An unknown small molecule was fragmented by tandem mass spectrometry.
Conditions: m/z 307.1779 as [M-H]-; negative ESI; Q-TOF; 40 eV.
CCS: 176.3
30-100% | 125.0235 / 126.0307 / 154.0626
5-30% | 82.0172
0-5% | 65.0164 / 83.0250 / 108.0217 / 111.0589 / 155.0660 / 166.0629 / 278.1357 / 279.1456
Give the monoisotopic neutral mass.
308.1848
Can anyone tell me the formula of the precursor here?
C15H23N4O3-
Exercise: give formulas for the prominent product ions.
154.0626 C6H8N3O2-; 82.0172 C3H2N2O-
The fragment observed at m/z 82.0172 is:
C3H2N2O-
Loss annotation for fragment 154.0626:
C9H15NO
Empirical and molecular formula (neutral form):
C15H24N4O3
Q: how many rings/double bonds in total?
6
What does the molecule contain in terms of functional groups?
amide, pyrazole
Connectivity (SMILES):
CCOc1cc(C(=O)NCCC(=O)NC2CCCCC2)n[nH]1
